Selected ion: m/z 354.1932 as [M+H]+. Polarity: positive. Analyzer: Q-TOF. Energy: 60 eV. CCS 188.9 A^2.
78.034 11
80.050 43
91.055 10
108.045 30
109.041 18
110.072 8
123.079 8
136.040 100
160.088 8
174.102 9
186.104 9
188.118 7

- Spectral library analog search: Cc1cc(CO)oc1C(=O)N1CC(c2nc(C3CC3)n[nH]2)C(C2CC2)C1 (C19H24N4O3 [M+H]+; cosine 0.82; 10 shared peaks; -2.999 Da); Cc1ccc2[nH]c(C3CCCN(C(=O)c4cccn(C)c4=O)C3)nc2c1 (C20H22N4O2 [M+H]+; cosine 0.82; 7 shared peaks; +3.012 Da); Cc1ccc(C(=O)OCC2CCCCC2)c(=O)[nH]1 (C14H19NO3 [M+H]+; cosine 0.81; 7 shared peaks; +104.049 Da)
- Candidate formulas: C19H23N5O2 (+2.1 ppm), C15H28FNO7 (+2.7 ppm), C14H23F4N5O (+5.8 ppm); 34 CHNOPSFCl formulas within 10 ppm
- Molecular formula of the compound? C19H23N5O2
- Precursor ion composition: C19H24N5O2+
- Identify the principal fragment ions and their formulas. 136.040 C7H6NO2+, 108.045 C6H6NO+, 80.050 C5H6N+
- Detected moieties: amide; pyrrolidine
- Elucidated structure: O=C(c1coc(C2CC2)n1)N1CC(c2nc(C3CC3)n[nH]2)C(C2CC2)C1
